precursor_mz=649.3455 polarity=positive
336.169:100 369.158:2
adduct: [2M+Na]+
formula: C18H23N3O2
fragments: 336.169 C18H23N3NaO2+
rdbe: 9
instrument: Bruker timsTOF Pro 2
collision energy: 20 eV
ccs: 249.4
